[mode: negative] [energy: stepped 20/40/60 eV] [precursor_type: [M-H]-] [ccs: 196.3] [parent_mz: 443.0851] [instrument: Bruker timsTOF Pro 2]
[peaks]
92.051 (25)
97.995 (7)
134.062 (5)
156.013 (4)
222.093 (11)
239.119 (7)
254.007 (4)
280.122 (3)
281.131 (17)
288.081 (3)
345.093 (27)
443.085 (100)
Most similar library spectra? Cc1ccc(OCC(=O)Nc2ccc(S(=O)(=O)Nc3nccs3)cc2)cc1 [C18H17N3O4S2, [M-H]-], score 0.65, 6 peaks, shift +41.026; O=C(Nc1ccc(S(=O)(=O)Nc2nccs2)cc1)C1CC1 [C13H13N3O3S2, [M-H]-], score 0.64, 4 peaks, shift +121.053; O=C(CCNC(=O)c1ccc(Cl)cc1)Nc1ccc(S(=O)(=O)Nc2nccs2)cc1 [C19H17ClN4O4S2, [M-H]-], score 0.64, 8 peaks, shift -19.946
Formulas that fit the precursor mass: C13H21ClF4N2O8 (+0.3 ppm), C20H20N4O4S2 (-0.5 ppm), C17H19Cl2F5N4 (+3.8 ppm), C15H13ClF4N10 (-5.8 ppm), C12H25ClO15 (+9.4 ppm); 350 CHNOPSFCl formulas within 10 ppm
Deduce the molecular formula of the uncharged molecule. C20H20N4O4S2
Which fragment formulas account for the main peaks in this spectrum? 345.093 C17H17N2O4S-, 281.131 C17H17N2O2-, 92.051 C6H6N-
Output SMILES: CC(=O)NC(CC(=O)Nc1ccc(S(=O)(=O)Nc2nccs2)cc1)c1ccccc1
